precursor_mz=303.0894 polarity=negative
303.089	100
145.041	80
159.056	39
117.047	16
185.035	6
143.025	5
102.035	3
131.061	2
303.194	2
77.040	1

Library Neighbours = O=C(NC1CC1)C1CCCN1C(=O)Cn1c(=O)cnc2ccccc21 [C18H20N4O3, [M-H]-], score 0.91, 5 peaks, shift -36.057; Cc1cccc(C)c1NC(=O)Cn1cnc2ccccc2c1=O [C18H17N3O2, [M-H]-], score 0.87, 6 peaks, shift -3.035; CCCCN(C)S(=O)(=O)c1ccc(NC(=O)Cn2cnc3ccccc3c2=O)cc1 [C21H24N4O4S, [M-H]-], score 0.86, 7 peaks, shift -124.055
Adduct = [M-H]-
Neutral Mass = 304.0960
Candidate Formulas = C17H12N4O2 (+2.1 ppm), C9H13F5N4O2 (+2.7 ppm), C13H17FO7 (+2.8 ppm), C9H16F4N4OS (-4.7 ppm), C11H23Cl2FN2S (+7.8 ppm); 53 CHNOPSFCl formulas within 10 ppm
Formula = C17H12N4O2
Fragments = 185.035 C10H5N2O2-; 159.056 C9H7N2O-; 145.041 C8H5N2O-; 143.025 C8H3N2O-; 117.047 C7H5N2-
Rdbe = 14
Smiles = N#Cc1ccccc1NC(=O)Cn1cnc2ccccc2c1=O
Instrument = Bruker timsTOF Pro 2
Collision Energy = 20/40/60 eV combined
Ccs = 172.9
